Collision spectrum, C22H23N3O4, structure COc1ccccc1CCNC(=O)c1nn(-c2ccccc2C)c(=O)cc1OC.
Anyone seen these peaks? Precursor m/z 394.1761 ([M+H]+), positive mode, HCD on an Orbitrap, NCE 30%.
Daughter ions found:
394.1753 -> 28 C22H24N3O4+
261.0865 -> 16
243.0761 -> 34 C13H11N2O3+
148.0755 -> 2 C9H10NO+
135.0801 -> 100 C9H11O+
119.0601 -> 27
109.0644 -> 10 C7H9O+
107.0726 -> 7 C7H9N+
106.0649 -> 4 C7H8N+
105.0694 -> 3 C8H9+
91.0540 -> 10 C7H7+
